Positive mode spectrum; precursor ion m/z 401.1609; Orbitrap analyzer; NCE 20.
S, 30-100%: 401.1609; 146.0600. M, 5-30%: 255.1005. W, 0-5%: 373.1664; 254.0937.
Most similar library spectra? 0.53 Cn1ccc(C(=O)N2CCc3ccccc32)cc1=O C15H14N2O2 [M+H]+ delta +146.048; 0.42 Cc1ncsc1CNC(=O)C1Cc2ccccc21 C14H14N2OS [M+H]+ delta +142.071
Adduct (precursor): [M+H]+
Molecular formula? C23H20N4O3
Key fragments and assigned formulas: 146.0600 C9H8NO+
Substructures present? lactam; benzene ring; pyrimidine
What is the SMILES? CN1C(=O)C(c2c(-c3ccccc3)[nH]c3c2c(=O)n(C)c(=O)n3C)c2ccccc21
